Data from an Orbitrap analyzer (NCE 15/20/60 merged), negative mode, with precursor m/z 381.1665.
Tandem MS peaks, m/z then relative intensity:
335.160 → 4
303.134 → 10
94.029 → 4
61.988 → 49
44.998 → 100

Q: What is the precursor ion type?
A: [M+HCOO]-
Q: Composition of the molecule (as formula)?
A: C17H24N2O5
Q: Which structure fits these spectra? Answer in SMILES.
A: c1cc(C(=O)NCCCC(=O)OC)cnc1OCC1CCOCC1
